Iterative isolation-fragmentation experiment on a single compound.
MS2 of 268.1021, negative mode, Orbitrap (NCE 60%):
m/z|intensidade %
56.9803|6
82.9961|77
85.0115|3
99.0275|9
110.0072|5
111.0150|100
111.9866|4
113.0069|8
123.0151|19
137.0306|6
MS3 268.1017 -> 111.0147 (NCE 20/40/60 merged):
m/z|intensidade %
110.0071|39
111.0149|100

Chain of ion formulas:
C13H18NO3S- -(C8H13O3)-> C5H5NS-
Q: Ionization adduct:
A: [M-H]-
Q: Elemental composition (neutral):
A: C13H19NO3S
Q: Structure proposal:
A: C(c1ccsc1C(=O)O)N1CCCCCC1CO
